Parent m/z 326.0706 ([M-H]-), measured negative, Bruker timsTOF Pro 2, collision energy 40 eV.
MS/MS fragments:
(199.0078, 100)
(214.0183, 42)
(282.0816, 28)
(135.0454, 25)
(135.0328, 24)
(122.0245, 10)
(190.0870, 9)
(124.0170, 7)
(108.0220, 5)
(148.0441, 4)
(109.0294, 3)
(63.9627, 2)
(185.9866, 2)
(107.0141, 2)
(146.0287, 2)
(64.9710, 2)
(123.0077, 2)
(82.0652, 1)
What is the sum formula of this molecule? C14H17NO6S. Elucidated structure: O=C(O)C1CCN(S(=O)(=O)c2ccc3c(c2)OCCO3)CC1. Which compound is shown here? 1-(2,3-dihydro-1,4-benzodioxine-6-sulfonyl)piperidine-4-carboxylic acid.
